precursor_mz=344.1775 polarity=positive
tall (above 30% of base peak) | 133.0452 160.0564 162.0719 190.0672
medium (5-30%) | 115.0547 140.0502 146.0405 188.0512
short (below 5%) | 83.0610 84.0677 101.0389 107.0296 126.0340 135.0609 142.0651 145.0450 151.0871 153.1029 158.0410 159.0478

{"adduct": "[M+H]+", "neutral_mass": "343.1696", "candidate_formulas": "C19H22FN3O2 (+1.8 ppm), C9H20F3N9O2 (+3.0 ppm), C22H21N3O (+5.1 ppm), C14H22F5N3O (+5.6 ppm); 44 CHNOPSFCl formulas within 10 ppm", "formula": "C19H22FN3O2", "smiles": "Cc1nc2cc(F)ccc2cc1C(=O)N1CCN(C2CCOC2)CC1", "instrument": "Bruker timsTOF Pro 2", "collision_energy": "60 eV", "ccs": "186.8"}
